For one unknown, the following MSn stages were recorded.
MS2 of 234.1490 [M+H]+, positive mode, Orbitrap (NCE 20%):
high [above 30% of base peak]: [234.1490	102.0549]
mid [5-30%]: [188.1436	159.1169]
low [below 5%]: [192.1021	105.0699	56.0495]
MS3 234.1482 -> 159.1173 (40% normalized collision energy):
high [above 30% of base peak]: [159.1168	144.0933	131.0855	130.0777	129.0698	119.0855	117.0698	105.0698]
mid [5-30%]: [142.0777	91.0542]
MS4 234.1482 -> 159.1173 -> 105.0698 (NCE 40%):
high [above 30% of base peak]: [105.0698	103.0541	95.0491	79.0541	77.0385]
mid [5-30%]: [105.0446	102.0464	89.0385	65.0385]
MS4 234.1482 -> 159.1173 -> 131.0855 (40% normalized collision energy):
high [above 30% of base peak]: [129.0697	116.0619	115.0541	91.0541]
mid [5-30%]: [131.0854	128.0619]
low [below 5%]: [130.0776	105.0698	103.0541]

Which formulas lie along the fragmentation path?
C14H20NO2+ -(C2H5NO2)-> C12H15+ -(C4H6)-> C8H9+
C14H20NO2+ -(C2H5NO2)-> C12H15+ -(C2H4)-> C10H11+
1. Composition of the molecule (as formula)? C14H19NO2
2. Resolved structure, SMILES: Cc1ccccc1C1CC(C)N(CC(=O)O)C1
